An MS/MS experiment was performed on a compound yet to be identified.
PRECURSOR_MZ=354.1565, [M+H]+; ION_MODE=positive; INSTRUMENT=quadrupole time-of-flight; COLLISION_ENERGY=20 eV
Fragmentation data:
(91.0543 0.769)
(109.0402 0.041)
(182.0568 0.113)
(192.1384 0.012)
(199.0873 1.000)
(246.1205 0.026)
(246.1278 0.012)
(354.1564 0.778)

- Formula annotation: C18H19N5O3
- What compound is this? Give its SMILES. Cc1c(C(=O)N2CCC3(C2)NC(=O)NC3=O)cnn1Cc1ccccc1
- Putative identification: 7-(1-benzyl-5-methyl-1H-pyrazole-4-carbonyl)-1,3,7-triazaspiro[4.4]nonane-2,4-dione
